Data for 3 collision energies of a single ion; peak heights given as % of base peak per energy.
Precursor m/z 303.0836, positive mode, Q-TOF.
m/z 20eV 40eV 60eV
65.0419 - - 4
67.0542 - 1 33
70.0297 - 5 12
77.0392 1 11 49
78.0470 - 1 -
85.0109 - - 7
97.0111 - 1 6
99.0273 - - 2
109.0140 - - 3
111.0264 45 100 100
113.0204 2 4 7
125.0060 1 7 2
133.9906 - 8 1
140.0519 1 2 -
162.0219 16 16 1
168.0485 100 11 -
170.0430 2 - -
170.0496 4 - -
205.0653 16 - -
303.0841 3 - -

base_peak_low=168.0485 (C8H10NOS+); base_peak_high=111.0264 (C6H7S+)
Question: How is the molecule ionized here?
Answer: [M+H]+
Question: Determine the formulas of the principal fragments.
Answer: 205.0653 C7H13N2O3S+; 168.0485 C8H10NOS+; 162.0219 C5H8NO3S+; 111.0264 C6H7S+; 70.0297 C3H4NO+
Question: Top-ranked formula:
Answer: C12H18N2O3S2
Question: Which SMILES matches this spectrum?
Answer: CN(CCc1cccs1)C(=O)N1CCS(=O)(=O)CC1
Question: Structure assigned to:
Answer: N-methyl-1,1-dioxo-N-[2-(thiophen-2-yl)ethyl]-1lambda6-thiomorpholine-4-carboxamide
